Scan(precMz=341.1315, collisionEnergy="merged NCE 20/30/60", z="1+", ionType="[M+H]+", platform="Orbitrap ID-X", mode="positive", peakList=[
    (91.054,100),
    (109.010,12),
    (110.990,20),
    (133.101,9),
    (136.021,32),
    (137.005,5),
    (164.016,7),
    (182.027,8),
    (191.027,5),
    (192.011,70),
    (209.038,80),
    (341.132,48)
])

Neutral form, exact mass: 340.1245. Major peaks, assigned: 209.038 C9H9N2O2S+; 192.011 C9H6NO2S+; 191.027 C9H7N2OS+; 164.016 C8H6NOS+; 136.021 C7H6NS+; 133.101 C10H13+; 91.054 C7H7+. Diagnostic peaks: 91.054 = benzyl/tropylium. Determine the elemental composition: C19H20N2O2S. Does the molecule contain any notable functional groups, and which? amide, benzene ring, thiophene. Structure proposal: CC(CCc1ccccc1)NC(=O)Cc1cc(-c2cccs2)on1.
